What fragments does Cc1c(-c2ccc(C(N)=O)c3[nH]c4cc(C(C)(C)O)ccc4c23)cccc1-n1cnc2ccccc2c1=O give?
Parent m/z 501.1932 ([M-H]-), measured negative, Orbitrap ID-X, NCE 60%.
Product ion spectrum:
ABUNDANT (above 30% of base peak): 440.1748 [C30H22N3O-]	458.1855 [C30H24N3O2-]. LESS ABUNDANT (5-30%): 442.1542 [C29H20N3O2-]	456.1701 [C30H22N3O2-]	483.1809 [C31H23N4O2-]	465.1704 [C31H21N4O-]. LOW ABUNDANCE (below 5%): 41.9981 [CNO-]	145.0402 [C8H5N2O-].
